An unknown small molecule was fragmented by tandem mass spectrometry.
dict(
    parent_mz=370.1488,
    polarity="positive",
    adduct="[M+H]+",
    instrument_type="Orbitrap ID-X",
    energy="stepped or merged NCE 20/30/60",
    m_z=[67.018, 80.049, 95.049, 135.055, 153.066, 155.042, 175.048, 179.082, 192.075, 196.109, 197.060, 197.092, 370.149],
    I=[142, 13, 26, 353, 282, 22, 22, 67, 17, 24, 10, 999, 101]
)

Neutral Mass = 369.1413
Precursor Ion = C16H19F3N5O2+
Formula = C16H18F3N5O2
Groups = amide, pyrazole, trifluoromethyl
Smiles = CC1Cc2c(C(=O)N3CCc4[nH]nc(C(F)(F)F)c4C3)n[nH]c2C(C)O1
